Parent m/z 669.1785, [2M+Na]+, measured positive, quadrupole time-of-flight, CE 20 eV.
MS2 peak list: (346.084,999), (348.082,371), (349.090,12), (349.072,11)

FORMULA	C14H15ClFN5O
